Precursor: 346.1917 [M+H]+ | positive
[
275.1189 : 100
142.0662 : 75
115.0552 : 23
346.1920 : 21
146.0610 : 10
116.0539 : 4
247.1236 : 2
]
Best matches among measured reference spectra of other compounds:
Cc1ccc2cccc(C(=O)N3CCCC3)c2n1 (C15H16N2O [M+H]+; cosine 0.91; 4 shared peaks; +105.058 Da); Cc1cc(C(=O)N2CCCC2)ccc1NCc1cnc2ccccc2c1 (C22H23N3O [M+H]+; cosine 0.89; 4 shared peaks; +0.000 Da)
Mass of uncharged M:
345.1841
Which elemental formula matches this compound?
C22H23N3O
Determine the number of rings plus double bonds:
13
Compound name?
3-methyl-2-(pyrrolidine-1-carbonyl)-N-[(quinolin-3-yl)methyl]aniline
Annotation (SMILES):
Cc1cccc(NCc2cnc3ccccc3c2)c1C(=O)N1CCCC1
Instrument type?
Bruker timsTOF Pro 2
CE:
20/40/60 eV combined
CCS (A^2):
184.6
